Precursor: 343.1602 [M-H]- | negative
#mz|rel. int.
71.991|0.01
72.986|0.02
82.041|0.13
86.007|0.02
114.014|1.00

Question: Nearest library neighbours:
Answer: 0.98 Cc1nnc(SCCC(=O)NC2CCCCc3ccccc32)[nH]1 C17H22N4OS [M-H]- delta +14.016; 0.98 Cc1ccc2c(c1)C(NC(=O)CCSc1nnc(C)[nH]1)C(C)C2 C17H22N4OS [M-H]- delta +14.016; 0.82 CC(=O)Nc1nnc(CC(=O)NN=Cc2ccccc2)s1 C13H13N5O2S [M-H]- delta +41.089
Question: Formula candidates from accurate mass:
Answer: C18H30ClO2P (+0.8 ppm), C18H24N4OS (+1.1 ppm), C13H30FN2O3PS (-7.0 ppm); 49 CHNOPSFCl formulas within 10 ppm
Question: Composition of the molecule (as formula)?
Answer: C18H24N4OS
Question: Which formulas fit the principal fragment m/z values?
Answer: 114.014 C3H4N3S-; 82.041 C3H4N3-
Question: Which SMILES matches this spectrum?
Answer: Cc1nnc(SCCC(=O)NC(C)c2ccc3c(c2)CCCC3)[nH]1
Question: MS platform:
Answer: Bruker timsTOF Pro 2
Question: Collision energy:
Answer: 60 eV
Question: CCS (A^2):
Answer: 188.1
